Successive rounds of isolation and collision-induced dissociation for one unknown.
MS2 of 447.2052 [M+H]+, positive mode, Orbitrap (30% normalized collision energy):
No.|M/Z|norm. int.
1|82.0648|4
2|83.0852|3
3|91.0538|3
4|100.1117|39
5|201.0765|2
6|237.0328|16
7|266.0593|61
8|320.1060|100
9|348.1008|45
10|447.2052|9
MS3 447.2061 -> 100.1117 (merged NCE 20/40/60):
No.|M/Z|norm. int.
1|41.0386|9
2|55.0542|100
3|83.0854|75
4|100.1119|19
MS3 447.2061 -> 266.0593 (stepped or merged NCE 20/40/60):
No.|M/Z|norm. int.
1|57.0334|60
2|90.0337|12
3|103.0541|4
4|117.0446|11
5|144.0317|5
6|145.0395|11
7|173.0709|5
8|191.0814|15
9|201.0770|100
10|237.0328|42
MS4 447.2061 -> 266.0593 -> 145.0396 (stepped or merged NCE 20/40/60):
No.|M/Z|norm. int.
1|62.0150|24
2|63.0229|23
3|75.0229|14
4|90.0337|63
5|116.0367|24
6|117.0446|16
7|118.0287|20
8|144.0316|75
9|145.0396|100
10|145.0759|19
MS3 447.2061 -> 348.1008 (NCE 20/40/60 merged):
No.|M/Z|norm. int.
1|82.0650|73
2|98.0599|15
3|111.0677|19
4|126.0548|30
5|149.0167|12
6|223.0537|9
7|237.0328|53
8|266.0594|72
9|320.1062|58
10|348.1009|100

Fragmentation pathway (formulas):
C22H31N4O4S+ -(C16H17N3O4S)-> C6H14N+
C22H31N4O4S+ -(C11H19NO)-> C11H12N3O3S+ -(C3H7NO2S)-> C8H5N2O+
C22H31N4O4S+ -(C6H13N)-> C16H18N3O4S+
{"formula": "C22H30N4O4S", "smiles": "CCc1nc(-c2ccc(S(=O)(=O)N3CCC(C(=O)NC4CCCCC4)CC3)cc2)no1", "name": "N-CYCLOHEXYL-1-[4-(5-ETHYL-1,2,4-OXADIAZOL-3-YL)BENZENESULFONYL]PIPERIDINE-4-CARBOXAMIDE"}
